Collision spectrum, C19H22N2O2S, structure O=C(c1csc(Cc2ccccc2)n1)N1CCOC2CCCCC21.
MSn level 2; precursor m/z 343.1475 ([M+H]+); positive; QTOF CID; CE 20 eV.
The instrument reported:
{"mz_values": [124.113, 202.033, 220.043, 245.075, 247.071, 263.085, 343.147], "intensity_values": [4.8, 25.3, 2.1, 100.0, 6.8, 5.3, 98.5], "annotation": ["C8H14N+", "C11H8NOS+", "C11H10NO2S+", "C13H13N2OS+", "", "C13H15N2O2S+", "C19H23N2O2S+"]}
